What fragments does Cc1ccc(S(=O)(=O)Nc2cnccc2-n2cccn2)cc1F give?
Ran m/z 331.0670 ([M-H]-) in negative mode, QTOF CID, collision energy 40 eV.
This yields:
# strong
109.047 [C7H6F-] 132.057 157.052 [C8H5N4-] 159.068 [C8H7N4-] 173.008 [C7H6FO2S-] 331.069 [C15H12FN4O2S-]
# medium
89.040 [C7H5-] 125.041 131.049 199.068 240.094
Collision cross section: 171.1
